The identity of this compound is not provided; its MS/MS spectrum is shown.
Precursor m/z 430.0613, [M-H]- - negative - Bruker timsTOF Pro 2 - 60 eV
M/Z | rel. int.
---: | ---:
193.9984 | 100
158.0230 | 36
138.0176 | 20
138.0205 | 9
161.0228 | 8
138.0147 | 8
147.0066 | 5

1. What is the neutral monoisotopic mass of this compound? 431.0682
2. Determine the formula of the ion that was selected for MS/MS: C18H16ClF3N3O2S-
3. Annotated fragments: 193.9984 C7H4ClF3N-; 158.0230 C7H3F3N-
4. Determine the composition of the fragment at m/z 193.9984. C7H4ClF3N-
5. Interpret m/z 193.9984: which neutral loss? C11H12N2O2S
6. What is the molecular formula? C18H17ClF3N3O2S
7. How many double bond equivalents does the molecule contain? 10
8. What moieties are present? amide; tertiary amine; benzene ring; piperazine; thiophene; trifluoromethyl; aryl chloride
9. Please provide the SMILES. O=C(CN1CCN(C(=O)c2ccsc2)CC1)Nc1cc(C(F)(F)F)ccc1Cl
